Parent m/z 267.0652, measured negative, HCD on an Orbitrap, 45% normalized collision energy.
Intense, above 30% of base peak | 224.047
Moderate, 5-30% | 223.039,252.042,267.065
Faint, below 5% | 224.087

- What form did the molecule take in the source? [M-H]-
- Which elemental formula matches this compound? C16H12O4
- What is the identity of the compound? Rubiadin 1-methyl ether
- Tentative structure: C1(=O)c2ccccc2C(=O)c2cc(O)c(C)c(OC)c21
- Found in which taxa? Morinda lucida, Morinda citrifolia, among others
